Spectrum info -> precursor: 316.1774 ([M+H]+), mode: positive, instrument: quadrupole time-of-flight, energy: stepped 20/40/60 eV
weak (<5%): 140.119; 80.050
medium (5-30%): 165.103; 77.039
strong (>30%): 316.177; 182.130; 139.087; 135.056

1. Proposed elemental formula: C16H21N5O2
2. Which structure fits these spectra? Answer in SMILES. Cc1nnc(C2CCCN(C(=O)c3n[nH]c4c3CCC4)C2C)o1
3. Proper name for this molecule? (2S,3S)-1-{1H,4H,5H,6H-cyclopenta[c]pyrazole-3-carbonyl}-2-methyl-3-(5-methyl-1,3,4-oxadiazol-2-yl)piperidine
